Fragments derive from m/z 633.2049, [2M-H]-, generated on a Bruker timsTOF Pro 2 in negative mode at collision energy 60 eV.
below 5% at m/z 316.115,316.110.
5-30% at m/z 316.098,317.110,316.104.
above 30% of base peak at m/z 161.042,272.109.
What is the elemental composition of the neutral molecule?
C17H16FNO4
Main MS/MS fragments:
272.109 C16H15FNO2-
Can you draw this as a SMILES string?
CC1(C(=O)O)CCN(C(=O)c2ccc(-c3ccc(F)cc3)o2)C1
